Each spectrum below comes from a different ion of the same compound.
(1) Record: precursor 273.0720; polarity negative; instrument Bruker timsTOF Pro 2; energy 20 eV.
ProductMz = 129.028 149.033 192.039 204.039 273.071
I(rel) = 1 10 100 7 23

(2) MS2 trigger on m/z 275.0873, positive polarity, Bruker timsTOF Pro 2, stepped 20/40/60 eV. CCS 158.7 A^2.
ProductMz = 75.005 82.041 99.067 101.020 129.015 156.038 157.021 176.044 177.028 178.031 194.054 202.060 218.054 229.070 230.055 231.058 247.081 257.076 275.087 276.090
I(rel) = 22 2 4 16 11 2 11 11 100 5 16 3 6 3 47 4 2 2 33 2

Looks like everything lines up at 274.0793 from 273.0720 as [M-H]-; 274.0800 from 275.0873 as [M+H]+ neutral.
Formula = C9H9F3N6O
Fragments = from the [M+H]+ precursor, 194.054 C6H7F3N3O+; 177.028 C6H4F3N2O+; 176.044 C6H5F3N3+; 157.021 C6H3F2N2O+; 99.067 C3H7N4+
Smiles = Cc1c(C(F)(F)F)n[nH]c1C(=O)NCc1c[nH]nn1
